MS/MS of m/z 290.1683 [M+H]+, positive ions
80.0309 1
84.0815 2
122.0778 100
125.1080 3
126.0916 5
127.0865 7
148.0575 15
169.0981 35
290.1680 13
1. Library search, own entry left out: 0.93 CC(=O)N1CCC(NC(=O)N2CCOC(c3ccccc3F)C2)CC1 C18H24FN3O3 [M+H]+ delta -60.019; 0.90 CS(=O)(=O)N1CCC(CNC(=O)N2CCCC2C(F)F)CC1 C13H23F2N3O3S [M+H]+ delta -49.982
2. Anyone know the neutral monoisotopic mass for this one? 289.1602
3. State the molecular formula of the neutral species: C13H21F2N3O2
4. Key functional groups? amide, urea, piperidine, pyrrolidine
5. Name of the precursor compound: (2S)-N-(1-acetylpiperidin-4-yl)-2-(difluoromethyl)pyrrolidine-1-carboxamide
6. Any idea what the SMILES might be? CC(=O)N1CCC(NC(=O)N2CCCC2C(F)F)CC1
7. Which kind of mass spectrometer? Bruker timsTOF Pro 2
8. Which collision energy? 20 eV
9. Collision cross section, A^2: 162.8
